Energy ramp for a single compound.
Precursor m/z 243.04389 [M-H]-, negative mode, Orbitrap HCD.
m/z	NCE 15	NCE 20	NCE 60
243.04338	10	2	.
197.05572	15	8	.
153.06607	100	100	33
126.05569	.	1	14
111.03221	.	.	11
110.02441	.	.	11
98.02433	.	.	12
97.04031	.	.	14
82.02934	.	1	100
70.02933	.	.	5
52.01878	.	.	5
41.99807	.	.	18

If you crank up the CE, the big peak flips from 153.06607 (C7H9N2O2-) to 82.02934 (C4H4NO-).
FRAGMENTS: 197.05572 C8H9N2O4-, 153.06607 C7H9N2O2-, 126.05569 C6H8NO2-, 111.03221 C5H5NO2-, 110.02441 C5H4NO2-, 98.02433 C4H4NO2-, 97.04031 C4H5N2O-, 82.02934 C4H4NO-
FORMULA: C9H12N2O4S
CLASS: Carboxylic acids and derivatives / Amino acids, peptides, and analogues
SMILES: O=C1CCC(C(=O)N2CSCC2C(=O)O)N1
NAME: Pidotimod
